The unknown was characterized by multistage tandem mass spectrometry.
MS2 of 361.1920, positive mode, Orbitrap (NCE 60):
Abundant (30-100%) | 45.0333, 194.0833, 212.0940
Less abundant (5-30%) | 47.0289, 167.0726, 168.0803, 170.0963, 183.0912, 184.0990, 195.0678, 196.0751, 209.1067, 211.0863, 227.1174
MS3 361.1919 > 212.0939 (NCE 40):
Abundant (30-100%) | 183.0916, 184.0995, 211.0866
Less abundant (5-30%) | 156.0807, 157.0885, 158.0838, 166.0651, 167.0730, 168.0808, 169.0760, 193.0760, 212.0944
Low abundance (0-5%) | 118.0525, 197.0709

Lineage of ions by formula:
C20H26FN2O3+ -(C7H14FO2)-> C13H12N2O+
Q: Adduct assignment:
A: [M+H]+
Q: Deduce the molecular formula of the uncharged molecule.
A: C20H25FN2O3
Q: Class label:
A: Benzenoids > Benzene and substituted derivatives > Styrenes
Q: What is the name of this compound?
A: Flobetapir
Q: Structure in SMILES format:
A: C(COCCOCCF)Oc1ccc(C=Cc2ccc(NC)cc2)cn1
